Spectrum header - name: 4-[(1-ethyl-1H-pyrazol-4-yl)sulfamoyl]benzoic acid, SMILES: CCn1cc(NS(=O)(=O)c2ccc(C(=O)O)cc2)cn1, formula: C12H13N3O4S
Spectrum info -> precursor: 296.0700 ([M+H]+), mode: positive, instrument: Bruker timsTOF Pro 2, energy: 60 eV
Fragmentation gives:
{"ions": [[110.072,7.9,"C5H8N3+"],[96.056,100.0,"C4H6N3+"],[83.059,4.8,"C4H7N2+"],[69.045,40.3,"C3H5N2+"]]}
Collision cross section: 172.3
